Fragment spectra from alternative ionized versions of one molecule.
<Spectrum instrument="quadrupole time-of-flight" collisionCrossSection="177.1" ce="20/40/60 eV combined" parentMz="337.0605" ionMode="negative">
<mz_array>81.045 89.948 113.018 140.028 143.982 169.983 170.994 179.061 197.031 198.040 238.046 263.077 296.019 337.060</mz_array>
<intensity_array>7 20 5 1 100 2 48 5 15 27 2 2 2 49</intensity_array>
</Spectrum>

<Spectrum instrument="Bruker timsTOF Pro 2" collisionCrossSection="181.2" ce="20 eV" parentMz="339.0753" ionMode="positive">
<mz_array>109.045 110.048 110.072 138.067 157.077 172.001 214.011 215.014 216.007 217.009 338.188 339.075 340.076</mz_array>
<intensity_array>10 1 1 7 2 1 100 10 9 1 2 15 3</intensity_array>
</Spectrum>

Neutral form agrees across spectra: 338.0678 from 337.0605 as [M-H]-; 338.0680 from 339.0753 as [M+H]+.
1. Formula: C14H15FN4OS2
2. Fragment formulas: from the [M+H]+ precursor, 109.045 C7H6F+
3. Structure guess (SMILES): c1cc(F)ccc1CNC(=O)CSc1nnc(NC2CC2)s1
